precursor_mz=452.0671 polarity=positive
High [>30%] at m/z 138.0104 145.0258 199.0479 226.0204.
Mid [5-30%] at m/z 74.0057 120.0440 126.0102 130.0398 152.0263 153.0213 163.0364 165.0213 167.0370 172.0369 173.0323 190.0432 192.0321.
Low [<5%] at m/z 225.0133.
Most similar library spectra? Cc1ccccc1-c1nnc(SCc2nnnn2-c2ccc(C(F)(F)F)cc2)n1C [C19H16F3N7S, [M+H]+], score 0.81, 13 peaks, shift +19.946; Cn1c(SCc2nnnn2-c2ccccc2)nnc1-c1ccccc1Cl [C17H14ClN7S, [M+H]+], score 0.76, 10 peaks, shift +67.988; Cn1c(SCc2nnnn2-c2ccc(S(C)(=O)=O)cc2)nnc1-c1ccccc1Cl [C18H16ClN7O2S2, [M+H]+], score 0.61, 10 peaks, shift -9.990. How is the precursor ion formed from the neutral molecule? [M+H]+. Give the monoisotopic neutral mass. 451.0594. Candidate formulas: C17H20ClF2N3O3S2 (-1.0 ppm), C18H13ClF3N7S (+1.0 ppm), C20H13F4N3O3S (-3.4 ppm); 177 CHNOPSFCl formulas within 5 ppm. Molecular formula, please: C18H13ClF3N7S. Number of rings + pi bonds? 14. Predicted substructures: thioether; benzene ring; trifluoromethyl; aryl chloride. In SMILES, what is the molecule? Cn1c(SCc2nnnn2-c2ccc(C(F)(F)F)cc2)nnc1-c1ccccc1Cl. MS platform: Orbitrap ID-X. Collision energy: NCE 60%.
